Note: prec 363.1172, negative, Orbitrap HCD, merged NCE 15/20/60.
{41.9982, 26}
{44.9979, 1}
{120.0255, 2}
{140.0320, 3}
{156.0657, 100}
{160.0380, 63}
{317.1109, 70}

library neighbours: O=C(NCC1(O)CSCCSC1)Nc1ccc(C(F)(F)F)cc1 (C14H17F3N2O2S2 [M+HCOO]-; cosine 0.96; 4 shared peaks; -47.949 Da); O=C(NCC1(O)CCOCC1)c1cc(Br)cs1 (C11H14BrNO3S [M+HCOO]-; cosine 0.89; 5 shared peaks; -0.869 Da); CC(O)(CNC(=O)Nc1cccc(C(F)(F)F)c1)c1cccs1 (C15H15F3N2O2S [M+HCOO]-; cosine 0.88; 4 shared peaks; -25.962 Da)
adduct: [M+HCOO]-
neutral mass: 318.1191
candidate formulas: C14H17F3N2O3 (-0.4 ppm), C10H16F2N8S (+1.0 ppm), C12H22N4O2S2 (+1.8 ppm); 29 CHNOPSFCl formulas within 5 ppm
formula: C14H17F3N2O3
smiles: O=C(NCC1(O)CCOCC1)Nc1ccccc1C(F)(F)F
